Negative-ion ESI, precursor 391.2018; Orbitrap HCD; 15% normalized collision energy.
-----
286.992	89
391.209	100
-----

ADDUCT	[M+Cl]-
FORMULA	C19H28N6O
